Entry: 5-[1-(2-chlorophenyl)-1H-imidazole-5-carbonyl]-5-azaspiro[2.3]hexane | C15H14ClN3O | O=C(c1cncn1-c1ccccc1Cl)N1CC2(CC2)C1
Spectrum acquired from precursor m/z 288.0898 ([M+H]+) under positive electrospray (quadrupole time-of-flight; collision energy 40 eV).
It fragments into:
179.0380|1000 <C9H8ClN2+> / 260.0591|668 <C13H11ClN3O+> / 117.0578|579 / 138.0111|474 /
205.0172|431 <C10H6ClN2O+> / 183.0928|357 / 151.0190|318 / 178.0293|269 /
180.0330|227 / 150.0111|225 / 82.0288|179 <C4H4NO+> / 95.0243|139 <C4H3N2O+> /
190.0369|116 / 170.0819|110 / 116.0500|104
CCS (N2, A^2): 164.4
